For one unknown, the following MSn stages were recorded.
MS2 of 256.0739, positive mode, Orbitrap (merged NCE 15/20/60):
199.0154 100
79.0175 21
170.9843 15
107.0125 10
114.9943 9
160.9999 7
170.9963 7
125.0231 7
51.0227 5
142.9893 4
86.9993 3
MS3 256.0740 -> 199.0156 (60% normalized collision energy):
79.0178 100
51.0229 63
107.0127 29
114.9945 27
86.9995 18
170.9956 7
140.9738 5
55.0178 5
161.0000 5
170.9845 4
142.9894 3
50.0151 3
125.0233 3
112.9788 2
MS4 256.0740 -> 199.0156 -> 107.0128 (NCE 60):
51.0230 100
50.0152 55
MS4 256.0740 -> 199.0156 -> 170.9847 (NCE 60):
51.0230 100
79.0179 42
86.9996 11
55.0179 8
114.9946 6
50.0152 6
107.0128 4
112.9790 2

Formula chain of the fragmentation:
C12H15ClNO3+ -(C3H7N)-> C9H8ClO3+ -(C3H5ClO)-> C6H3O2+
C12H15ClNO3+ -(C3H7N)-> C9H8ClO3+ -(C2H4)-> C7H4ClO3+
1. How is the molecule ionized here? [M+H]+
2. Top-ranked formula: C12H14ClNO3
3. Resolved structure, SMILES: CCOc1cc(C(=O)NC2CC2)cc(Cl)c1O
